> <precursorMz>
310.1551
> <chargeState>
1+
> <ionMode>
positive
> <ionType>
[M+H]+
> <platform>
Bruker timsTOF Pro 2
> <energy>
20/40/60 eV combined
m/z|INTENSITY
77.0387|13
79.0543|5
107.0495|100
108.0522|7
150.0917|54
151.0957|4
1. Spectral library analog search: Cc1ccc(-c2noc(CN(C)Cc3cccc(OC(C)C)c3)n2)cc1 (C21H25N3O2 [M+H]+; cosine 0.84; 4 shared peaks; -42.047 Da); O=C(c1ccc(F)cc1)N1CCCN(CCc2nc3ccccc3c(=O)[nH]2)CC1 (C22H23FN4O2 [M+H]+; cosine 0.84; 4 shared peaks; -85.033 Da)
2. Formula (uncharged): C18H19N3O2
3. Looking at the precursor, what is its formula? C18H20N3O2+
4. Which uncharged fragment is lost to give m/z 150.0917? C9H8N2O
5. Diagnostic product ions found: 77.0387 = phenyl
6. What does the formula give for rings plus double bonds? 11
7. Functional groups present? phenol, tertiary amine, benzene ring
8. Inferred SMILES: Cc1ccc(-c2noc(CN(C)Cc3cccc(O)c3)n2)cc1
